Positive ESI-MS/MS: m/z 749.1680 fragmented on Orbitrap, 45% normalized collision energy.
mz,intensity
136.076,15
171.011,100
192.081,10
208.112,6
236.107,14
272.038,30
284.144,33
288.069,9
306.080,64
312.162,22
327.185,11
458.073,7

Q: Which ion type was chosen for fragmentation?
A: [M+H]+
Q: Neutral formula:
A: C37H36N2O9S3
Q: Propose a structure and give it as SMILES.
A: CCN(Cc1cccc(S(=O)(=O)[O-])c1)c1ccc(C(=C2C=CC(=[N+](CC)Cc3cccc(S(=O)(=O)O)c3)C=C2)c2ccccc2S(=O)(=O)O)cc1
Q: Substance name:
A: Brillant blue
